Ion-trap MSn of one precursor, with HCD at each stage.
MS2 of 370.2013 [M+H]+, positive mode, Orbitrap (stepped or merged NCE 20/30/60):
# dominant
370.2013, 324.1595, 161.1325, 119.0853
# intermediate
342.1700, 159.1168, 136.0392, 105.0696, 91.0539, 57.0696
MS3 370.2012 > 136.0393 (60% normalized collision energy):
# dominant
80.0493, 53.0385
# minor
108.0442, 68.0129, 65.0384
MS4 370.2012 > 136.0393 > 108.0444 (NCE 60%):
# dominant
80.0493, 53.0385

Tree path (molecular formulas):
C22H28NO4+ -(C15H22O2)-> C7H6NO2+ -(CO)-> C6H6NO+
Formula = C22H27NO4
Smiles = CC(C)Cc1ccc(C(C)C(=O)Nc2ccc(O)c(C(=O)OCC)c2)cc1
